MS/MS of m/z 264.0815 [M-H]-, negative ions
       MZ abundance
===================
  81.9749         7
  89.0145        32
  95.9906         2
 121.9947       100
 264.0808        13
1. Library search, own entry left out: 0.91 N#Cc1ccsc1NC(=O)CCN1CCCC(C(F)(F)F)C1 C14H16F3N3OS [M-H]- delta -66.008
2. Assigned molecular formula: C12H15N3O2S
3. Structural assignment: CC1CN(CC(=O)Nc2sccc2C#N)CCO1
4. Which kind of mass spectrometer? Bruker timsTOF Pro 2
5. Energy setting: 40 eV
6. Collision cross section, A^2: 161.9
